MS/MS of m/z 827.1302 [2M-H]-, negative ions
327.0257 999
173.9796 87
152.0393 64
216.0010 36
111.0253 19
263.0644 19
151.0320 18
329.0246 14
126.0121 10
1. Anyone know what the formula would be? C17H16F2N2O6S
2. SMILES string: NC(=O)c1ccc(NS(=O)(=O)c2ccc(OCCCC(=O)O)c(F)c2)c(F)c1
3. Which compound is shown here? 4-{4-[(4-carbamoyl-2-fluorophenyl)sulfamoyl]-2-fluorophenoxy}butanoic acid
4. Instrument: Bruker timsTOF Pro 2
5. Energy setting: 60 eV
6. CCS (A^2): 255.0
